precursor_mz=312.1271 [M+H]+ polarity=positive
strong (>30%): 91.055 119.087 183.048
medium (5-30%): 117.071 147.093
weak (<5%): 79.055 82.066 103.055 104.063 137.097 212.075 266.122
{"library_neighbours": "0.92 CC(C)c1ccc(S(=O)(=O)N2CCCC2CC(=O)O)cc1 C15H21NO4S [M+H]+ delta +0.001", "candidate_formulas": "C15H21NO4S (+2.2 ppm), C9H22N5O3PS (+5.5 ppm), C19H13N5 (+8.8 ppm); 34 CHNOPSFCl formulas within 10 ppm", "formula": "C15H21NO4S", "precursor_ion": "C15H22NO4S+", "smiles": "O=S(=O)(c1ccc(C(C)C)cc1)N1CCCC(C(=O)O)C1", "instrument": "Bruker timsTOF Pro 2", "collision_energy": "40 eV", "ccs": "169.4"}
